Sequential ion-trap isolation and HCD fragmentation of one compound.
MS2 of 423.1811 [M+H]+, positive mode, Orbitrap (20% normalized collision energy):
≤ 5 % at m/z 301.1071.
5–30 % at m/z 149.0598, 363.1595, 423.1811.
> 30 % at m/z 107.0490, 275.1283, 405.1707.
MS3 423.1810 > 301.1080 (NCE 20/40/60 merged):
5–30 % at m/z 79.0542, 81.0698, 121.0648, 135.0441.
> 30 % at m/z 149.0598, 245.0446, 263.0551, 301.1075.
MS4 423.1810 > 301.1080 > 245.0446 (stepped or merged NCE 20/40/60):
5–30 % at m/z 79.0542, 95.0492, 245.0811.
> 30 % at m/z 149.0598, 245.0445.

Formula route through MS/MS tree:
C25H27O6+ -(C8H10O)-> C17H17O5+ -(C4H8)-> C13H9O5+
{"formula": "C25H26O6", "np_class": "Shikimates and Phenylpropanoids / Coumarins", "name": "3-[(7S,8S)-5-hydroxy-2,2,7,8-tetramethyl-6-oxo-7,8-dihydropyrano[3,2-g]chromen-10-yl]-3-phenylpropanoic acid", "smiles": "CC1Oc2c(c(O)c3c(c2C(CC(=O)O)c2ccccc2)OC(C)(C)C=C3)C(=O)C1C", "main_family": "Calophyllaceae"}
